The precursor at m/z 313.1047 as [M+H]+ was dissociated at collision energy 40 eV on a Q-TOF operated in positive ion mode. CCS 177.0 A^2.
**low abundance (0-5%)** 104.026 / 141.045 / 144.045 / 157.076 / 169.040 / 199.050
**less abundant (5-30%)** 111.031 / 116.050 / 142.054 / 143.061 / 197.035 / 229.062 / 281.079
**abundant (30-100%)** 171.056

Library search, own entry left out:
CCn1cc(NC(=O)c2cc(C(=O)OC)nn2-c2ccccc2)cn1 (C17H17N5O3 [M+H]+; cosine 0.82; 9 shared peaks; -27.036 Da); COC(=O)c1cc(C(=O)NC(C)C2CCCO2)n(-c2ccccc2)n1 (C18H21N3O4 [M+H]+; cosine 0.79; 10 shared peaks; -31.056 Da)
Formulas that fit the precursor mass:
C14H12N6O3 (+1.1 ppm), C12H17N4O4P (-4.2 ppm), C14H12F4N4 (-7.6 ppm); 55 CHNOPSFCl formulas within 10 ppm
Formula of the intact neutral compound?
C14H12N6O3
Any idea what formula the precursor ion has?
C14H13N6O3+
Does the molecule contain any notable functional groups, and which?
ester; amide; methoxy; benzene ring; pyrazole
Structure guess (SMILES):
COC(=O)c1cc(C(=O)Nc2nnc[nH]2)n(-c2ccccc2)n1
